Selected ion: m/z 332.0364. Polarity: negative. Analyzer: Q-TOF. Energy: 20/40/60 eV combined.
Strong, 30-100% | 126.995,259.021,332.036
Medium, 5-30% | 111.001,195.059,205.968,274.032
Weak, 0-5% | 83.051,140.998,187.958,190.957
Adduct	[M-H]-
Formula	C13H16ClNO5S
Precursor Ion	C13H15ClNO5S-
Fragments	259.021 C11H12ClO3S-, 126.995 C6H4ClO-, 111.001 C6H4Cl-
Smiles	O=C(O)CNS(=O)(=O)c1cc(Cl)ccc1OCC1CCC1
